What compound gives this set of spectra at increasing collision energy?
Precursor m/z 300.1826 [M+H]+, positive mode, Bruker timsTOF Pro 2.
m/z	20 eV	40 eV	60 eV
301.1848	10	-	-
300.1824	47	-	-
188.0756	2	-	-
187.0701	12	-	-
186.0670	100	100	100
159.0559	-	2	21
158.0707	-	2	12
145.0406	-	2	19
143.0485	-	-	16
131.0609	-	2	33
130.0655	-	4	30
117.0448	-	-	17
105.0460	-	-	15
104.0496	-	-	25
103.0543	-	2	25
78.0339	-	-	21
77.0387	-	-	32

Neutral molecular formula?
C16H21N5O
Annotated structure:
CC1CN(C)CCN1C(=O)c1cn(C)nc1-c1cccnc1
Which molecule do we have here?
2,4-dimethyl-1-[1-methyl-3-(pyridin-3-yl)-1H-pyrazole-4-carbonyl]piperazine
